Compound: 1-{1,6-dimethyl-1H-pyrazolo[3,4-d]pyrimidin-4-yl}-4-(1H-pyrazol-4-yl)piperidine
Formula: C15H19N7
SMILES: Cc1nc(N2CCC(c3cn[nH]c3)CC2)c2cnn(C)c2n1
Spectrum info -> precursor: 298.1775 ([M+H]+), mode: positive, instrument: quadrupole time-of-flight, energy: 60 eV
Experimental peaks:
# Peak m/z|norm. int.
176.0939|42
149.0824|7
147.0671|100
135.0667|9
123.0668|9
122.0714|8
120.0562|10
108.0559|11
81.0448|13
80.0496|12
CCS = 174.9
